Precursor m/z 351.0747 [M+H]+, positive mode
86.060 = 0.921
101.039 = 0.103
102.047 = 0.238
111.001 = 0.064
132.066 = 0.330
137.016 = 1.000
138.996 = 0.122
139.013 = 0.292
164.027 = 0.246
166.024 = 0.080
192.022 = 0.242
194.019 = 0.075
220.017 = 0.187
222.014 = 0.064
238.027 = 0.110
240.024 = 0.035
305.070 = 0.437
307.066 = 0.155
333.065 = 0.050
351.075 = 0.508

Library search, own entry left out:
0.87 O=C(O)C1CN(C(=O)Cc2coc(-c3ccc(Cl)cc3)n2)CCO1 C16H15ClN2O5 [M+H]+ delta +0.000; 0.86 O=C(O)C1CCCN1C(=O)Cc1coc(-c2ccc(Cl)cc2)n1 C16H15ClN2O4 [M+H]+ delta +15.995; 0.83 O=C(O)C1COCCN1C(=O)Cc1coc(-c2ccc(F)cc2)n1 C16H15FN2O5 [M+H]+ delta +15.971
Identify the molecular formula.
C16H15ClN2O5
Substructure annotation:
carboxylic acid; amide; benzene ring; morpholine; aryl chloride
What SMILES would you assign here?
c1oc(-c2ccc(Cl)cc2)nc1CC(=O)N1CCOCC1C(=O)O
Instrument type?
Bruker timsTOF Pro 2
Collision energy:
stepped 20/40/60 eV
Collision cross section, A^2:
180.4
